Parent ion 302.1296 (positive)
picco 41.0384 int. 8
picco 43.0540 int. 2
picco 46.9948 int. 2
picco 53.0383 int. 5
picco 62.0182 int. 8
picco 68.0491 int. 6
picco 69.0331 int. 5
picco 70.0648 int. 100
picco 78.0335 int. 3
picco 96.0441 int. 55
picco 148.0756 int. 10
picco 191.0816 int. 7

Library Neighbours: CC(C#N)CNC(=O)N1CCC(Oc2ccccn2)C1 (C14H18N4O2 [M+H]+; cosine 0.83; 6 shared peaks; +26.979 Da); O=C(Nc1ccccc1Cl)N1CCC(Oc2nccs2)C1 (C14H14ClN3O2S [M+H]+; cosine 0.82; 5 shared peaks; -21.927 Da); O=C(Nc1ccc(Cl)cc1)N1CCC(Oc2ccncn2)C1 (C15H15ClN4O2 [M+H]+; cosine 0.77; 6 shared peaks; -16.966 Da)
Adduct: [M+H]+
Formula: C16H16FN3O2
Fragments: 148.0756 C9H10NO+, 96.0441 C5H6NO+, 70.0648 C4H8N+
Smiles: Fc1ccc(NC(=O)N2CCC(Oc3ccccn3)C2)cc1
Name: N-(4-fluorophenyl)-3-(pyridin-2-yloxy)pyrrolidine-1-carboxamide
Instrument: Orbitrap ID-X
Collision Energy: NCE 60%
